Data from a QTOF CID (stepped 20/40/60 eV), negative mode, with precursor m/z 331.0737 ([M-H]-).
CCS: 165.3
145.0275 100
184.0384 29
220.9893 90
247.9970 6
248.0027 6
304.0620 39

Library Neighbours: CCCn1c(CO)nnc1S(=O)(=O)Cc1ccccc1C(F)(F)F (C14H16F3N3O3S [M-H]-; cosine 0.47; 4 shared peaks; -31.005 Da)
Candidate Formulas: C14H15F3N2O2S (+1.0 ppm), C17H17FN2S2 (-2.2 ppm), C20H13FN2S (+7.9 ppm); 93 CHNOPSFCl formulas within 10 ppm
Formula: C14H15F3N2O2S
Fragments: 304.0620 C13H13F3NO2S-, 220.9893 C8H4F3O2S-, 145.0275 C7H4F3-
Smiles: S(=O)(=O)(Cc1ccccc1C(F)(F)F)N(C)C1(C#N)CCC1
